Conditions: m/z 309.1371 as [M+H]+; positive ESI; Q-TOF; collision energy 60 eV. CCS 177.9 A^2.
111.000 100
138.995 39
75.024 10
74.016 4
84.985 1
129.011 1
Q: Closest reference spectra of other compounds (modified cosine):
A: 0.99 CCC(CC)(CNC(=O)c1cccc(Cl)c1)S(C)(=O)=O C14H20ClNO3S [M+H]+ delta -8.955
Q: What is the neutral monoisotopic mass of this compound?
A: 308.1292
Q: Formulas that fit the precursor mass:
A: C16H21ClN2O2 (+2.2 ppm), C22H16N2 (-4.9 ppm), C11H21FN4O3S (-6.5 ppm), C9H18ClFN8O (+7.2 ppm), C11H19ClF2N6 (-9.6 ppm); 35 CHNOPSFCl formulas within 10 ppm
Q: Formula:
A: C16H21ClN2O2
Q: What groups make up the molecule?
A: amide, tertiary amine, benzene ring, piperazine, aryl chloride
Q: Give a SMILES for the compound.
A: O=C(c1cccc(Cl)c1)N1CCN(C2CCOCC2)CC1
Q: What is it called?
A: 1-(3-chlorobenzoyl)-4-(oxan-4-yl)piperazine
